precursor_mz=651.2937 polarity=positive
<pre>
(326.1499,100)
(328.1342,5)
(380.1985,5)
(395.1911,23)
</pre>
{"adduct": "[2M+H]+", "formula": "C18H19N3O3", "precursor_ion": "C36H39N6O6+", "fragments": "326.1499 C18H20N3O3+", "instrument": "Bruker timsTOF Pro 2", "collision_energy": "20 eV", "ccs": "249.6"}
